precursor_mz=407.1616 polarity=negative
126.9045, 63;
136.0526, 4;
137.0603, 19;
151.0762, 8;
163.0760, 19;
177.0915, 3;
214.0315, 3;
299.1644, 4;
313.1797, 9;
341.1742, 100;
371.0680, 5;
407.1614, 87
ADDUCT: [M+Cl]-
FORMULA: C22H28O5
CLASS: Lipids and lipid-like molecules > Steroids and steroid derivatives > Hydroxysteroids
GROUPS: ketone; alcohol; steroid-type tetracycle
SMILES: CC1CC2C3CCC4=CC(=O)C=CC4(C)C3C(=O)CC2(C)C1(O)C(=O)CO
NAME: meprednisone
INSTRUMENT: Orbitrap ID-X
COLLISION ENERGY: stepped or merged NCE 20/60
